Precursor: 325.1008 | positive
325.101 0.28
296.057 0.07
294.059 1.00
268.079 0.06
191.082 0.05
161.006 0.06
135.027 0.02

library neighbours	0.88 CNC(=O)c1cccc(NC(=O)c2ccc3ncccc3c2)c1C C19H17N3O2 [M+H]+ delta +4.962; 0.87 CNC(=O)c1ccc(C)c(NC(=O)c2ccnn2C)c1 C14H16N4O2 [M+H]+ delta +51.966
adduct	[M+H]+
formula	C18H16N2O2S
fragments	294.059 C17H12NO2S+; 268.079 C16H14NOS+; 191.082 C10H11N2O2+; 161.006 C9H5OS+
neutral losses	CH5N (methylamine) to 294.059
groups	amide, benzene ring, thiophene
smiles	CNC(=O)c1ccc(C)c(NC(=O)c2csc3ccccc23)c1
instrument	Bruker timsTOF Pro 2
collision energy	20 eV
ccs	183.6
